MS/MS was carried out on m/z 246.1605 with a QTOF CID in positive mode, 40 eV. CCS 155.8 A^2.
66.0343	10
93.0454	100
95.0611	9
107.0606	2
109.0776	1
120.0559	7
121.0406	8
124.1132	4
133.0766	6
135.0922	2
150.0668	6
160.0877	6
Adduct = [M+H]+
Candidate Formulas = C14H19N3O (+1.7 ppm), C11H20FN3O2 (-3.0 ppm), C13H24ClNO (-5.8 ppm), C7H16FN9 (+8.0 ppm); 6 CHNOPSFCl formulas within 10 ppm
Formula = C14H19N3O
Rdbe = 7
Name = N-cyclopentyl-N-cyclopropyl-5-methylpyrazine-2-carboxamide
Smiles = Cc1cnc(C(=O)N(C2CCCC2)C2CC2)cn1
